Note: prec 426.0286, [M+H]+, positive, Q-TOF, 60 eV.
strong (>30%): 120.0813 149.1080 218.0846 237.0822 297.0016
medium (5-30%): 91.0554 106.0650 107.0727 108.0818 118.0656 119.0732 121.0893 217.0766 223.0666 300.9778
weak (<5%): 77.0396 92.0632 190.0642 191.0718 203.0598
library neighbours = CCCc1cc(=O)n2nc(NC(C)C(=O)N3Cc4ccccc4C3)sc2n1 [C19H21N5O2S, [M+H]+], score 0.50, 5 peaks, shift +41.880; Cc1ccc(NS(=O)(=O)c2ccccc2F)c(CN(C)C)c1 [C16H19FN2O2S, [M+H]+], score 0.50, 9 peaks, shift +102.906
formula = C17H17BrFN3O2S
precursor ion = C17H18BrFN3O2S+
fragments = 120.0813 C8H10N+; 118.0656 C8H8N+; 106.0650 C7H8N+
smiles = Cc1ccc(NS(=O)(=O)c2cc(Br)c(C#N)cc2F)c(CN(C)C)c1
